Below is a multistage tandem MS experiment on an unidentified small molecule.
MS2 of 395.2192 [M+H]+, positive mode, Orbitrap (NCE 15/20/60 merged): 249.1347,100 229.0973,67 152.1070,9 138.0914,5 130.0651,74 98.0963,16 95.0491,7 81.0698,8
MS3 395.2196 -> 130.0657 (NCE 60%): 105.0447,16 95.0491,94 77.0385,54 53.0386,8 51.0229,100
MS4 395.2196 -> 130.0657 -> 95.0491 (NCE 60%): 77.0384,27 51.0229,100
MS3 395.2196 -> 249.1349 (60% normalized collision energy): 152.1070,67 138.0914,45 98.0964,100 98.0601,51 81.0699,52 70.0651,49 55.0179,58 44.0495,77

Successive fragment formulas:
C21H27N6O2+ -(C12H19N5O2)-> C9H8N+
C21H27N6O2+ -(C9H10N2)-> C12H17N4O2+
{"formula": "C21H26N6O2", "smiles": "C1CN(C(=O)CCC(=O)N2CCCC(Cn3ccnn3)C2)N=C1c1ccccc1"}
